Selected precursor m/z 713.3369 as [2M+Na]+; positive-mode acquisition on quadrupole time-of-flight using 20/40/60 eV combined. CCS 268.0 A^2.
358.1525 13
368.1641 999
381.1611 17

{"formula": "C20H24FNO3", "rdbe": "9"}
